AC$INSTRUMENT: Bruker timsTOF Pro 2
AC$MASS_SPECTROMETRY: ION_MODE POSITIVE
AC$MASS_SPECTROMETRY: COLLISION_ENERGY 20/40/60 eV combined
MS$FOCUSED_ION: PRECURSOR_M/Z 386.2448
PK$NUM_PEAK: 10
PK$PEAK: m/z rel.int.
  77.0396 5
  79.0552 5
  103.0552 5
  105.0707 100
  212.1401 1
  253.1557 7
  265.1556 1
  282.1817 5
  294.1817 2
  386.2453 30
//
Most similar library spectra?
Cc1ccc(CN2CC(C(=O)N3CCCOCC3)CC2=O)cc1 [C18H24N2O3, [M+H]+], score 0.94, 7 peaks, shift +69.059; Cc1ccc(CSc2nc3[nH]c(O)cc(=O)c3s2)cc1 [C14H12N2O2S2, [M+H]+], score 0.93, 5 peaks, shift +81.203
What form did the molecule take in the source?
[M+H]+
Formula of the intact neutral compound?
C22H31N3O3
Which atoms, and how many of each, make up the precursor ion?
C22H32N3O3+
MS2 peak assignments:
282.1817 C14H24N3O3+, 253.1557 C13H21N2O3+, 105.0707 C8H9+
What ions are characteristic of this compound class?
77.0396 = phenyl
Detected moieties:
amide; lactam; benzene ring; piperidine
Can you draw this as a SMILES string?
c1(CN2CC(C(=O)N3CCC(NC(=O)C(C)C)CC3)CC2=O)ccc(C)cc1
Name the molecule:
2-methyl-N-(1-{1-[(4-methylphenyl)methyl]-5-oxopyrrolidine-3-carbonyl}piperidin-4-yl)propanamide
